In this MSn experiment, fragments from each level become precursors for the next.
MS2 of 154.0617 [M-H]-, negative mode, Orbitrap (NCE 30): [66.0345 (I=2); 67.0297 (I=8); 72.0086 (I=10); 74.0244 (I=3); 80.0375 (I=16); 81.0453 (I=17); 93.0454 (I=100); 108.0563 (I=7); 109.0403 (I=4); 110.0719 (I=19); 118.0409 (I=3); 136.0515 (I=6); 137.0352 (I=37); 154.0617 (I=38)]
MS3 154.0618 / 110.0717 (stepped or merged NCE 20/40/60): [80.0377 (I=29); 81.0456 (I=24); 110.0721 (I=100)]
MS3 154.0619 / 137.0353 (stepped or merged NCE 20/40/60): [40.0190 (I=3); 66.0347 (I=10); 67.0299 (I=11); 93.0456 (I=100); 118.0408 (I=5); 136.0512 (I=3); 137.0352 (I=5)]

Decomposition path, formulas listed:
C6H8N3O2-, minus CO2 gives C5H8N3-
C6H8N3O2-, minus H3N gives C6H5N2O2-
1. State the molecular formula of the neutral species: C6H9N3O2
2. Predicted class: Organic acids and derivatives > Carboxylic acids and derivatives > Amino acids, peptides, and analogues
3. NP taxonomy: Amino acids and Peptides; Small peptides
4. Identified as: L-histidine
5. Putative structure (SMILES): NC(Cc1cnc[nH]1)C(=O)O
6. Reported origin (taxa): Caenorhabditis elegans, Phaseolus vulgaris, Trigonella foenum-graecum, Saccharomyces cerevisiae and 12 more
